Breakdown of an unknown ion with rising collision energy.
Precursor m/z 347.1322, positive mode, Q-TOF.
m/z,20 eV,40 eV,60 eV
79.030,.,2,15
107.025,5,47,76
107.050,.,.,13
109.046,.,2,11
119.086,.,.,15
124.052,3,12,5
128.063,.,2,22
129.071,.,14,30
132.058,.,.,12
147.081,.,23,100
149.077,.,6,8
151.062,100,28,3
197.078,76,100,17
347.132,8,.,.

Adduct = [M+H]+
Formula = C17H16F2N4O2
Smiles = Cc1noc2ncnc(NC3CCCc4cc(OC(F)F)ccc43)c12
